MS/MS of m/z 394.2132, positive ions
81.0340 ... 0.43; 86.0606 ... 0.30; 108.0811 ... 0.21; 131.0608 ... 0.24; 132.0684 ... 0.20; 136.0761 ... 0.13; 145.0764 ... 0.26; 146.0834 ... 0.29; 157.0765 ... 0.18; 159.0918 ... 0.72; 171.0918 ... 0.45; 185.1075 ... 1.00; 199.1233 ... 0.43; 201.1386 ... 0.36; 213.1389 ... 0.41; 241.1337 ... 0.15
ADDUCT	[M+H]+
FORMULA	C23H27N3O3
SMILES	O=C(Cn1c(C2CCCCC2)nc2ccccc21)N1CCOCC1c1ccco1
INSTRUMENT	Bruker timsTOF Pro 2
COLLISION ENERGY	60 eV
CCS	195.2
